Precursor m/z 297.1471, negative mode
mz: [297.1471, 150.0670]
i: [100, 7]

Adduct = [M-H]-
Formula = C15H18N6O
Precursor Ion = C15H17N6O-
Fragments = 150.0670 C7H8N3O-
Smiles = c1(C(C)C)cc(NC(=O)c2cnc3c(c2)c(C)nn3C)n[nH]1
Instrument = Orbitrap ID-X
Collision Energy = NCE 20
